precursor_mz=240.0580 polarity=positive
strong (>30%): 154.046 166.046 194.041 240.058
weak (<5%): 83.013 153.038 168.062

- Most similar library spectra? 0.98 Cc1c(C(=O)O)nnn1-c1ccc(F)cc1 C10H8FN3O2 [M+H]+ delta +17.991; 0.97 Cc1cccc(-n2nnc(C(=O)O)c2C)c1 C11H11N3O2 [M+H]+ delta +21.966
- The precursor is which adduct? [M+H]+
- What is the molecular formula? C10H7F2N3O2
- What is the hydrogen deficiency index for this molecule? 8
- Structure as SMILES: Cc1c(C(=O)O)nnn1-c1ccc(F)c(F)c1
- Instrument: Orbitrap ID-X
- Which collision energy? NCE 20%
